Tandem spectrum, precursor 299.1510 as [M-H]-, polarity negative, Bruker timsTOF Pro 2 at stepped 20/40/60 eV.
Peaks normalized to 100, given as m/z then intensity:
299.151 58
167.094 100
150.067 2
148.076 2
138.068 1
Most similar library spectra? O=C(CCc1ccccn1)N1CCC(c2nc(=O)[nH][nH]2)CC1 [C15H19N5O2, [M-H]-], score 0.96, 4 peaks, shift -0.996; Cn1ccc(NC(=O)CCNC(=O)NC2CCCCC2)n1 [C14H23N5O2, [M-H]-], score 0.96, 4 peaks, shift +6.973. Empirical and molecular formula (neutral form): C16H20N4O2. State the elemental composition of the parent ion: C16H19N4O2-. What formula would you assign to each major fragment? 167.094 C7H11N4O-. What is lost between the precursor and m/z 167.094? C9H8O. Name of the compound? 5-[1-(3-phenylpropanoyl)piperidin-4-yl]-2,3-dihydro-1H-1,2,4-triazol-3-one. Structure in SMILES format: O=C(CCc1ccccc1)N1CCC(c2nc(=O)[nH][nH]2)CC1.
